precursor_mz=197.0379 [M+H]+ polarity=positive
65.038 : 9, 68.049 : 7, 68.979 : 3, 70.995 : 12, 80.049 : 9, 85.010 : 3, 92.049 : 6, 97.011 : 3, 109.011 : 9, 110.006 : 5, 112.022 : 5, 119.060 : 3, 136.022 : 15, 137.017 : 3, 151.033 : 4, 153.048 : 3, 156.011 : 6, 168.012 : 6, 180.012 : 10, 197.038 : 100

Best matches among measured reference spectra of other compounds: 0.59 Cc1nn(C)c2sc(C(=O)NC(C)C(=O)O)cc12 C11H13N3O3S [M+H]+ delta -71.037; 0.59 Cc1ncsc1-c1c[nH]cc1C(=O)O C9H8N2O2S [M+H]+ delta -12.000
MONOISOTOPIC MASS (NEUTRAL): 196.0306
Provide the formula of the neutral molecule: C8H8N2O2S
Neutral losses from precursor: H3N (ammonia) to 180.012, CO2 (carbon dioxide) to 153.048, CH2O2 (formic acid (or H2O + CO)) to 151.033
What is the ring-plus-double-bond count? 6
Translate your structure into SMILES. Cc1nn(C)c2sc(C(=O)O)cc12
MS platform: Orbitrap ID-X
CE: merged NCE 20/30/45/60
